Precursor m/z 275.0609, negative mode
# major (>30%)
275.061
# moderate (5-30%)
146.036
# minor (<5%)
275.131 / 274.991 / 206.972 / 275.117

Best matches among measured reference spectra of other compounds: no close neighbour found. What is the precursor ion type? [M-H]-. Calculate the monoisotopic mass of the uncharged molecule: 276.0681. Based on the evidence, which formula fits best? C12H12N4O2S. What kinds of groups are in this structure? amide, pyridine. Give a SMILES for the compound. O=C(Nc1nnc(C2CCOC2)s1)c1cccnc1. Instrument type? Orbitrap ID-X. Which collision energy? NCE 20.
